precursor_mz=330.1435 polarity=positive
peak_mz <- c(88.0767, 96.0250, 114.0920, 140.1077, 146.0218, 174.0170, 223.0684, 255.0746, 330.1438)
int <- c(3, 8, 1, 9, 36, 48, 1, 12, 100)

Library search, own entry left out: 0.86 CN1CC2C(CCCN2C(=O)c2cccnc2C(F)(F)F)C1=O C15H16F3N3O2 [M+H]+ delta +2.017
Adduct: [M+H]+
Exact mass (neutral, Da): 329.1351
Which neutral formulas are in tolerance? C12H28ClN3OS2 (0.0 ppm), C15H18F3N3O2 (+3.4 ppm), C17H25ClFNS (-5.5 ppm), C12H25ClFN3O2S (+6.7 ppm), C15H24NO5P (-9.1 ppm); 47 CHNOPSFCl formulas within 10 ppm
Which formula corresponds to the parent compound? C15H18F3N3O2
Precursor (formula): C15H19F3N3O2+
Top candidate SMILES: CN1CCOC2CCN(C(=O)c3cccnc3C(F)(F)F)CC21
Instrument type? Bruker timsTOF Pro 2
Energy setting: 20/40/60 eV combined
Collision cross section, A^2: 171.6
